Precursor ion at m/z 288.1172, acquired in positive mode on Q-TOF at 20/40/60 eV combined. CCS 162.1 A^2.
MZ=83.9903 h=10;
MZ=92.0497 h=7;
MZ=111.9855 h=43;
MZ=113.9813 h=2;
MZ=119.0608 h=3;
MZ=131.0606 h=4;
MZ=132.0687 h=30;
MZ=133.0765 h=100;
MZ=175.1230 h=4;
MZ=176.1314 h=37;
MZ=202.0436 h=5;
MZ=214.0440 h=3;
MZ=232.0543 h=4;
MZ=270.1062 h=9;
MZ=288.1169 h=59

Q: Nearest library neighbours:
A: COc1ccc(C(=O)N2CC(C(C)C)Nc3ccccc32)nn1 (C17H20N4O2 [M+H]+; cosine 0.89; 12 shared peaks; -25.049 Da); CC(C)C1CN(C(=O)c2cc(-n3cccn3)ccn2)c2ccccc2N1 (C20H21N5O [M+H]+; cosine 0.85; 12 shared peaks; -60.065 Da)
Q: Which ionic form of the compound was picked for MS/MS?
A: [M+H]+
Q: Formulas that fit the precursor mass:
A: C15H17N3OS (+2.4 ppm), C14H19ClFNO2 (+3.8 ppm), C13H19FNO3P (+4.4 ppm); 29 CHNOPSFCl formulas within 10 ppm
Q: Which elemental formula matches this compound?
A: C15H17N3OS
Q: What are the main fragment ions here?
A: 176.1314 C11H16N2+, 133.0765 C8H9N2+, 111.9855 C4H2NOS+
Q: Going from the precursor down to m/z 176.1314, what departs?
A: C4H2NOS
Q: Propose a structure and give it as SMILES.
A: CC(C)C1CN(C(=O)c2cscn2)c2ccccc2N1
